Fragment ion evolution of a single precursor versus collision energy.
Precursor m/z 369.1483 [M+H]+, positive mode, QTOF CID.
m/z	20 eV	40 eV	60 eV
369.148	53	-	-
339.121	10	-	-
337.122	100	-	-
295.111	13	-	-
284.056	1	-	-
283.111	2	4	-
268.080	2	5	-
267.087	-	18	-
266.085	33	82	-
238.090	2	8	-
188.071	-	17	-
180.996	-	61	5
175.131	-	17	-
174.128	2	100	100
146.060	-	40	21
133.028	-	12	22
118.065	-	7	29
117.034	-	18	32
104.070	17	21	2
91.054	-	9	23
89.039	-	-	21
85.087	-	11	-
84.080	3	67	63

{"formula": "C17H24N2O5S", "smiles": "C(CC(=O)OC)NC(=O)Cc1ccc(S(=O)(=O)N2CCCCC2)cc1", "name": "methyl 3-{2-[4-(piperidine-1-sulfonyl)phenyl]acetamido}propanoate"}
